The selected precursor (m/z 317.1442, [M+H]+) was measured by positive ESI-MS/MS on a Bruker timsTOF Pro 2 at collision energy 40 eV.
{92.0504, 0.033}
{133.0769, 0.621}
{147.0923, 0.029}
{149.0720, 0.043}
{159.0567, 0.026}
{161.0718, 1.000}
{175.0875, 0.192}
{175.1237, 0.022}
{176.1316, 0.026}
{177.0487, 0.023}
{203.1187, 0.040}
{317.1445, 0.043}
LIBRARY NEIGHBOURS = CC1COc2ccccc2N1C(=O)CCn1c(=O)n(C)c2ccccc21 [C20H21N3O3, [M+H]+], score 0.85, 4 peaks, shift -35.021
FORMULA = C16H20N4OS
FRAGMENTS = 175.0875 C10H11N2O+; 161.0718 C9H9N2O+; 133.0769 C8H9N2+
SMILES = CCc1nnsc1C(=O)N1c2ccccc2N(C)CCC1C
